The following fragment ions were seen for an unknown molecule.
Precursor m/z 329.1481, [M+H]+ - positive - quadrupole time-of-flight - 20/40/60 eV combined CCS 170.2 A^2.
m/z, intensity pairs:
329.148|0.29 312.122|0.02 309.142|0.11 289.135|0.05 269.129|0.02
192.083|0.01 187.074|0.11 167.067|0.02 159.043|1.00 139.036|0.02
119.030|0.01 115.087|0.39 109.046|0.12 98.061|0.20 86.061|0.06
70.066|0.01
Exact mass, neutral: 328.1399. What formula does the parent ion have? C16H20F3N2O2+. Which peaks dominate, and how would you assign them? 159.043 C8H6F3+; 115.087 C5H11N2O+; 98.061 C5H8NO+. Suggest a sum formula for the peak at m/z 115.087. C5H11N2O+. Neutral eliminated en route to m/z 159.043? C8H14N2O2. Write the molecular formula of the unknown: C16H19F3N2O2. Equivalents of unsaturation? 7. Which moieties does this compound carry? amide; benzene ring; pyrrolidine; trifluoromethyl. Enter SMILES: FC(F)(F)c1ccc(CC(C)C(=O)N2CCC(C(N)=O)C2)cc1.
